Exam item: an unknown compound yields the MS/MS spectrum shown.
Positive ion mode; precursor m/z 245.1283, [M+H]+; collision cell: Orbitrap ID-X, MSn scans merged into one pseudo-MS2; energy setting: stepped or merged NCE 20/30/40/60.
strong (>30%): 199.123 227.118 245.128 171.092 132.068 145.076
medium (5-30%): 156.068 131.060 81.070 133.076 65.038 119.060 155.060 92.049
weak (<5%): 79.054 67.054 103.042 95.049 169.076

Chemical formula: C14H16N2O2
Annotation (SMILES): O=C(O)C1CCCCC1c1nc2ccccc2[nH]1
